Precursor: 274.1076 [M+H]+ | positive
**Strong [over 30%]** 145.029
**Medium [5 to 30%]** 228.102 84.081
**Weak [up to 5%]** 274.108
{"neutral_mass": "273.1001", "formula": "C15H15NO4", "fragments": "228.102 C14H14NO2+, 145.029 C9H5O2+, 84.081 C5H10N+", "smiles": "O=C(O)C1CCCCN1C(=O)c1coc2ccccc12", "name": "(2R)-1-(1-benzofuran-3-carbonyl)piperidine-2-carboxylic acid", "instrument": "Bruker timsTOF Pro 2", "collision_energy": "20 eV", "ccs": "158.2"}
